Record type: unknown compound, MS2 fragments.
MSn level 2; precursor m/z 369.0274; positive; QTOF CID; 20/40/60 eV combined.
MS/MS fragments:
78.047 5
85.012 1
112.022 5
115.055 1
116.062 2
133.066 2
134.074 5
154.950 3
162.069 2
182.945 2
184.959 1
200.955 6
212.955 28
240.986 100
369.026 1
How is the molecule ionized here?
[M+H]+
neutral_monoisotopic_mass:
368.0194
Best-matching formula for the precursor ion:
C15H18BrN2O2S+
Can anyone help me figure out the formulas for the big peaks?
240.986 C10H10BrO2+, 212.955 C8H6BrO2+, 200.955 C7H6BrO2+, 154.950 C6H4Br+, 134.074 C9H10O+, 112.022 C5H6NS+
Formula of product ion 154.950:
C6H4Br+
Neutral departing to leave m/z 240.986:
C5H8N2S
Best-fit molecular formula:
C15H17BrN2O2S
Unsaturation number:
8
What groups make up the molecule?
secondary amine; benzene ring; thiazole; aryl bromide
Compound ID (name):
[(9-bromo-3,4-dihydro-2H-1,5-benzodioxepin-7-yl)methyl][(4-methyl-1,3-thiazol-5-yl)methyl]amine
Identify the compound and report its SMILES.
Cc1ncsc1CNCc1cc(Br)c2c(c1)OCCCO2
